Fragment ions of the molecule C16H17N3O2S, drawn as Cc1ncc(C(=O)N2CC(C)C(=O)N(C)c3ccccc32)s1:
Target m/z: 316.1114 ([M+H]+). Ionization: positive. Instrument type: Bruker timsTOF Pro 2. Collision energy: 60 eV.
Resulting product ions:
strong (> 30 %)	98.006 [C4H4NS+], 133.077 [C8H9N2+]
medium (5–30 %)	92.050 [C6H6N+], 161.072 [C9H9N2O+], 126.001 [C5H4NOS+], 119.061 [C7H7N2+]
weak (≤ 5 %)	118.053 [C7H6N2+], 145.076 [C9H9N2+], 132.069 [C8H8N2+], 91.054 [C7H7+], 106.066 [C7H8N+], 131.061 [C8H7N2+]
Collision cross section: 174.7
